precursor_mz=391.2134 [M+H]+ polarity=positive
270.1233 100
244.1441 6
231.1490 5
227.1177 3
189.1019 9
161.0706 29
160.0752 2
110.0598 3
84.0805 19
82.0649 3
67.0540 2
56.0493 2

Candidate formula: C23H26N4O2
Structural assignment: Cc1cc(C)cc(NC(=O)N2CCC(n3cnc4ccc(C)cc4c3=O)CC2)c1
What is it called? N-(3,5-DIMETHYLPHENYL)-4-(6-METHYL-4-OXO-3,4-DIHYDROQUINAZOLIN-3-YL)PIPERIDINE-1-CARBOXAMIDE
Instrument: Orbitrap ID-X
Energy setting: NCE 30
